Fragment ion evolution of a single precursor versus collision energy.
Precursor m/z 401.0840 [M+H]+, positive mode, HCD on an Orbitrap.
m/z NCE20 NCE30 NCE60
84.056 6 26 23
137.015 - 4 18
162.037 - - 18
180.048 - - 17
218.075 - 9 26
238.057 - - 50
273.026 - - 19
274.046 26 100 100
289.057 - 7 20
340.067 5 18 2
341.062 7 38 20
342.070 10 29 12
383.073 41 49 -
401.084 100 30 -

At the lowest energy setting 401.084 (C19H18ClN4O2S+) is the base peak; at the highest, 274.046 (C15H13ClNS+) is.
{"fragments": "383.073 C19H16ClN4OS+; 341.062 C17H14ClN4S+; 340.067 C18H15ClN3S+; 274.046 C15H13ClNS+; 218.075 C11H12N3S+; 180.048 C9H10NOS+; 162.037 C9H8NS+; 84.056 C3H6N3+", "formula": "C19H17ClN4O2S", "smiles": "Cc1sc2c(c1C)C(c1ccc(Cl)cc1)=NC(CC(=O)O)c1nnc(C)n1-2"}
